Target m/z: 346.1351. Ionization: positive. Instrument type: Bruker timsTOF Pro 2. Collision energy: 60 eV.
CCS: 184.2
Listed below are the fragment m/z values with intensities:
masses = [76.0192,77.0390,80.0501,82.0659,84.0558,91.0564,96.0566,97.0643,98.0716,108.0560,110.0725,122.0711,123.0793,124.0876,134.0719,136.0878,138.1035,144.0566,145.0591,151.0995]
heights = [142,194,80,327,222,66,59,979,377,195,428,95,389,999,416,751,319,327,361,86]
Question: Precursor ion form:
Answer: [M+H]+
Question: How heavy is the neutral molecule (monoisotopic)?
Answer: 345.1259
Question: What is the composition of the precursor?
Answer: C16H20N5O2S+
Question: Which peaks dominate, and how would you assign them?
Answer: 144.0566 C8H6N3+, 138.1035 C7H12N3+, 136.0878 C7H10N3+, 134.0719 C7H8N3+, 124.0876 C6H10N3+, 110.0725 C5H8N3+, 98.0716 C4H8N3+, 82.0659 C5H8N+
Question: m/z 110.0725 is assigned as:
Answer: C5H8N3+
Question: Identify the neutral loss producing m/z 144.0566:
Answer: C8H14N2O2S
Question: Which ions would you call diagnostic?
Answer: 77.0390 = phenyl
Question: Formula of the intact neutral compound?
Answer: C16H19N5O2S
Question: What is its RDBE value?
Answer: 10
Question: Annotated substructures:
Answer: nitrile, sulfonamide, benzene ring, piperidine
Question: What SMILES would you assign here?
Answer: Cn1cnnc1CC1CCN(S(=O)(=O)c2cccc(C#N)c2)CC1
Question: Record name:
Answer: 3-({4-[(4-methyl-4H-1,2,4-triazol-3-yl)methyl]piperidin-1-yl}sulfonyl)benzonitrile
